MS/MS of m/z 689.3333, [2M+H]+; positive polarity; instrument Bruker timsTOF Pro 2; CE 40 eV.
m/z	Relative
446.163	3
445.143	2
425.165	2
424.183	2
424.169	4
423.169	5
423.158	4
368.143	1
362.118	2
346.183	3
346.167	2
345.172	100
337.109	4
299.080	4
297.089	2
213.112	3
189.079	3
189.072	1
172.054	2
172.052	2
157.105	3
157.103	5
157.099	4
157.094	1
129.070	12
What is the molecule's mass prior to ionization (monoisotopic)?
344.1637
Give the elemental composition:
C21H20N4O
Molecular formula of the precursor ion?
C42H41N8O2+
What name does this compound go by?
N-({2',3'-dihydrospiro[cyclopropane-1,1'-inden]-3-yl}methyl)-3-(1H-1,2,4-triazol-1-yl)benzamide
Suggested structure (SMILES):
O=C(NCC1CC12CCc1ccccc12)c1cccc(-n2cncn2)c1
